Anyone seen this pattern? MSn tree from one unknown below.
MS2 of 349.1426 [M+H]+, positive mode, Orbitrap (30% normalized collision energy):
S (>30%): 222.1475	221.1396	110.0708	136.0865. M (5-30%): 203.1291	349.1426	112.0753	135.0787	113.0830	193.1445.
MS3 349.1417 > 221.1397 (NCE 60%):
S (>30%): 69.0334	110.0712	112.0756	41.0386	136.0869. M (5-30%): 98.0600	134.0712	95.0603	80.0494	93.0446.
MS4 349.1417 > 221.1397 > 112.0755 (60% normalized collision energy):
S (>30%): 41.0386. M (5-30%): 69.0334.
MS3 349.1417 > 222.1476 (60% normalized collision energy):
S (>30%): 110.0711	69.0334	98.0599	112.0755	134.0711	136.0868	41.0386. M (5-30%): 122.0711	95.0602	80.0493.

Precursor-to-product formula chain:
C17H22ClN4O2+ -(C6H5ClO)-> C11H17N4O+ -(C5H7N3)-> C6H10NO+
C17H22ClN4O2+ -(C6H4ClO)-> C11H18N4O+
{"formula": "C17H21ClN4O2", "smiles": "Cc1ccc(NCCNC(=O)C(C)(C)Oc2ccc(Cl)cc2)nn1"}
